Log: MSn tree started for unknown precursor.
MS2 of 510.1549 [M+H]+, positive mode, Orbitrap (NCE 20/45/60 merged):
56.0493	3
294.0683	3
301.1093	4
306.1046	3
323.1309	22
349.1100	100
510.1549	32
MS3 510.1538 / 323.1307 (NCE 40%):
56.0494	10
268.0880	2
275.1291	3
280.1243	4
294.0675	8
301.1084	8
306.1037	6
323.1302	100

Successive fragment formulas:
C26H20F4N5O2+, minus C8H4F3NO gives C18H16FN4O+
1. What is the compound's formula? C26H19F4N5O2
2. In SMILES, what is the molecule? Cc1cnc(-c2ccc(-c3ccc(NC(=O)Nc4cccc(C(F)(F)F)c4)cc3F)c3c2C(=O)NC3)[nH]1
